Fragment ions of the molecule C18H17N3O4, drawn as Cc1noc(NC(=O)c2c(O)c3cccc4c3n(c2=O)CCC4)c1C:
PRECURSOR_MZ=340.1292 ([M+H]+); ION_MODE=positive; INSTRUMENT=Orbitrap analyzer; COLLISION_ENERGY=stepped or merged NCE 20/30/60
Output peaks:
MAJOR, > 30 %: 113.071. MODERATE, 5–30 %: 44.049, 55.018, 68.049, 71.060, 96.044, 340.129. MINOR, ≤ 5 %: 246.076.
